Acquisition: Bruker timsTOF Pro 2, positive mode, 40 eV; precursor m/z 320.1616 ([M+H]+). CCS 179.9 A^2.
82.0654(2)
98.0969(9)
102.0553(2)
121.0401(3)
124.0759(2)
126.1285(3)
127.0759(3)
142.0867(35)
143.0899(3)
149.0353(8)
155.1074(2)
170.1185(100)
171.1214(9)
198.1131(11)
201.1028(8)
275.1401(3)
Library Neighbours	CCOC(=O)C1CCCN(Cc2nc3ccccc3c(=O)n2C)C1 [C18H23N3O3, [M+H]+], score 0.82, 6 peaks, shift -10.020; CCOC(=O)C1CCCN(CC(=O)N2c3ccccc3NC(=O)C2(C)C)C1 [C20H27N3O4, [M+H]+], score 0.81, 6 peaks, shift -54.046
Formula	C16H21N3O4
Fragments	201.1028 C12H13N2O+, 198.1131 C10H16NO3+, 170.1185 C9H16NO2+, 142.0867 C7H12NO2+, 98.0969 C6H12N+
Groups	ester, amide, pyridine, piperidine
Smiles	CCOC(=O)C1(C)CCN(C(=O)c2ccc(C(N)=O)nc2)CC1
